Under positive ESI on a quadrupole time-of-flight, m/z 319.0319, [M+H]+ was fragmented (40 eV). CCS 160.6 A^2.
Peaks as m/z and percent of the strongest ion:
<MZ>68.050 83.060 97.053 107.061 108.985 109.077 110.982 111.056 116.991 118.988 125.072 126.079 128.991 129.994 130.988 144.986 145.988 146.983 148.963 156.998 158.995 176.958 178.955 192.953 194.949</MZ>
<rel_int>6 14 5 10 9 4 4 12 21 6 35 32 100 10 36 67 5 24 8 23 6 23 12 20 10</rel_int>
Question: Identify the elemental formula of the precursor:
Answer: C12H13ClFN2O3S+
Question: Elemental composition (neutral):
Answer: C12H12ClFN2O3S
Question: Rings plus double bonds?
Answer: 7
Question: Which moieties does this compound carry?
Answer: aniline nitrogen; sulfonamide; benzene ring; aryl fluoride; aryl chloride
Question: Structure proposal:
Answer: Cc1noc(C)c1N(C)S(=O)(=O)c1c(F)cccc1Cl
